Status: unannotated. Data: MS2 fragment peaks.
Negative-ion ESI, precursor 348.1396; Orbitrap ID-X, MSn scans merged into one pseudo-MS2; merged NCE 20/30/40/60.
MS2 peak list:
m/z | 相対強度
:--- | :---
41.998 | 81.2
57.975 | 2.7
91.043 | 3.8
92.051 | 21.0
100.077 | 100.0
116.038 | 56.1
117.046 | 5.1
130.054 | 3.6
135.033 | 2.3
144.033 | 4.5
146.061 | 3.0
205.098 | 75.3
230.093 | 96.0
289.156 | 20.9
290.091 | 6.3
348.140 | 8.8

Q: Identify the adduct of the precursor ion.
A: [M-H]-
Q: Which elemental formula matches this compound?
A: C17H23N3O3S
Q: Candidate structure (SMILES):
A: CC(C)(C)C(=O)NC(=S)Nc1ccc(C(=O)N2CCOCC2)cc1
